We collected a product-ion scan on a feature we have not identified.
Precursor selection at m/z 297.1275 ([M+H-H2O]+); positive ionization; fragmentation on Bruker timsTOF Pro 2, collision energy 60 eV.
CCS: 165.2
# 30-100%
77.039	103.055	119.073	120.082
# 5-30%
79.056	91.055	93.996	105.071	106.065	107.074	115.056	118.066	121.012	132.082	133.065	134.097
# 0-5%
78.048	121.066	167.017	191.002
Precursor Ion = C14H21N2O3S+
Formula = C14H22N2O4S
Groups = amide, alcohol, sulfonamide, benzene ring
Smiles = CNS(=O)(=O)c1ccc(CCC(=O)NCC(C)CO)cc1
